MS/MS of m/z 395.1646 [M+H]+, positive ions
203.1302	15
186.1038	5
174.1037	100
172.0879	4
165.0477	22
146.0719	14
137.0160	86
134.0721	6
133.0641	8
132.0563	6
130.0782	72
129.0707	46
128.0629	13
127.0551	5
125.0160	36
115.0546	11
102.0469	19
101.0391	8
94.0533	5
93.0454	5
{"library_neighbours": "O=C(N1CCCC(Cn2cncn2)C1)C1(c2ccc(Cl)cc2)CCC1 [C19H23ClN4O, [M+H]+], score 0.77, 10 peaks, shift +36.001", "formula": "C22H23ClN4O", "fragments": "165.0477 C10H10Cl+, 146.0719 C8H8N3+, 137.0160 C8H6Cl+, 130.0782 C10H10+, 129.0707 C10H9+, 128.0629 C10H8+, 125.0160 C7H6Cl+, 102.0469 C8H6+", "smiles": "C1(c2nnc3ccccn23)CCCN(C(=O)C2(c3cccc(Cl)c3)CCC2)C1", "instrument": "Bruker timsTOF Pro 2", "collision_energy": "60 eV", "ccs": "183.3"}
